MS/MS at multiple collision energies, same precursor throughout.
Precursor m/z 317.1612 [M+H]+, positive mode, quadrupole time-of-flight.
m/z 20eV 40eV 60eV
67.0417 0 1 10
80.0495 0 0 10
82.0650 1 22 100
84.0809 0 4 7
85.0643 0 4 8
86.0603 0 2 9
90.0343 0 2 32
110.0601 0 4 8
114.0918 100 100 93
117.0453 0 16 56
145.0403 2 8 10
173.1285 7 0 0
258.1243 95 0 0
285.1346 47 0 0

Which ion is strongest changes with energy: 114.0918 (C6H12NO+) at the low end, 82.0650 (C5H8N+) at the high end.
FRAGMENTS	285.1346 C15H17N4O2+, 258.1243 C14H16N3O2+, 145.0403 C8H5N2O+, 117.0453 C7H5N2+, 114.0918 C6H12NO+, 90.0343 C6H4N+, 82.0650 C5H8N+, 80.0495 C5H6N+
FORMULA	C16H20N4O3
SMILES	CNC(=O)C1(COC)CCCN1C(=O)Cc1ccc(C#N)nc1
